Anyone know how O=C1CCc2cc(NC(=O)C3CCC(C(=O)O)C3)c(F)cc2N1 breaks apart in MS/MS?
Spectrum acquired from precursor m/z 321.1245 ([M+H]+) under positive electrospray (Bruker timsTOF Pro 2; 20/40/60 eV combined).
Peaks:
strong (>30%): 151.067 179.062 303.114
medium (5-30%): 141.055 181.077 207.057 275.120 321.124
